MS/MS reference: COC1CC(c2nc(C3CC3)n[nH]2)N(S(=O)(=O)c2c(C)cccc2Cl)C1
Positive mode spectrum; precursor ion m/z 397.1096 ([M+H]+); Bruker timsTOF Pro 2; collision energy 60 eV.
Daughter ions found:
strong (>30%): 109.011 [C6H5S+] 110.019 [C6H6S+] 125.016 [C7H6Cl+] 158.072 [C9H8N3+]
medium (5-30%): 89.040 [C7H5+] 112.008 160.087 [C9H10N3+] 175.099 [C9H11N4+]
Ion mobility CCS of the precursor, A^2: 183.8
